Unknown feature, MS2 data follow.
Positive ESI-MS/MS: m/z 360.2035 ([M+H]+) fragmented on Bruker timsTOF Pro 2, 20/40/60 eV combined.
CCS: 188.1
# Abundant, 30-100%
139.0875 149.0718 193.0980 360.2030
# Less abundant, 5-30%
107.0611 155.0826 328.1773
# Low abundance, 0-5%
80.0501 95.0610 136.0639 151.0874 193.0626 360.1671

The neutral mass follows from [M+H]+ as 360.2035 - 1.0073 = 359.1962 Da.
40 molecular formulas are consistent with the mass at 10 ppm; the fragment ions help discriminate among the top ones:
C18H25N5O3 +1.3 ppm, 100%
C15H26FN5O4 -1.8 ppm, 100%
C16H30N3O4P -3.3 ppm, 100%
Tie-break: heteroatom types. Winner C18H25N5O3 (+1.3 ppm, RDBE 9); runner-up C15H26FN5O4 needs more element kinds.
With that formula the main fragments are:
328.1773 C17H22N5O2+, loss of methanol (CH4O)
193.0980 C10H13N2O2+, loss of C8H13N3O
151.0874 C8H11N2O+, loss of C10H15N3O2
149.0718 C8H9N2O+, loss of C10H17N3O2
139.0875 C7H11N2O+, loss of C11H15N3O2
107.0611 C6H7N2+, loss of C12H19N3O3
Give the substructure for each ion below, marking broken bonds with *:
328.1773 *C1(c2nccn2C)CN(C(=O)c2nn(C)c3c2CC(C)OC3C)C1
193.0980 *C(=O)c1nn(C)c2c1CC(C)OC2C
What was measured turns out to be COC1(c2nccn2C)CN(C(=O)c2nn(C)c3c2CC(C)OC3C)C1, i.e. C18H25N5O3.
